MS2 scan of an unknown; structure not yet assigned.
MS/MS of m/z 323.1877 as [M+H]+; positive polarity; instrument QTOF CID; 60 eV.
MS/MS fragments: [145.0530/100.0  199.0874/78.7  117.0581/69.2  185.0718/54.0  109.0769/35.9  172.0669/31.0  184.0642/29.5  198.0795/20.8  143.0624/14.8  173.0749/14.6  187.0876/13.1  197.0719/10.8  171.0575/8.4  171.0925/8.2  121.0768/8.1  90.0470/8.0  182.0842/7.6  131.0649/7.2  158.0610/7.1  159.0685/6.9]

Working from [M+H]+: M = 323.1877 - 1.0073 = 322.1804 Da.
23 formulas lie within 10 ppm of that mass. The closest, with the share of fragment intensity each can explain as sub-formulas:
C11H24ClFN8 +2.4 ppm, 76%
C19H22N4O +3.3 ppm, 87%
C9H20F2N10O +4.5 ppm, 79%
C14H22F4N4 +7.3 ppm, 80%
Flag: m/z 171.0575 has no C14H22F4N4-derived formula; C19H22N4O gives C10H7N2O+.
Fragment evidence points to C19H22N4O; deviation +3.3 ppm, 11 rings plus double bonds.
What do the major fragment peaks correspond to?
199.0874 C12H11N2O+, loss of C7H12N2
198.0795 C12H10N2O+, loss of C7H13N2
185.0718 C11H9N2O+, loss of C8H14N2
184.0642 C11H8N2O+, loss of C8H15N2
143.0624 C9H7N2+, loss of C10H16N2O
117.0581 C8H7N+, loss of C11H16N3O
109.0769 C6H9N2+, loss of C13H14N2O
Structure: COc1cccc2c(N3CCC(c4ccnn4C)CC3)ccnc12 (C19H22N4O).
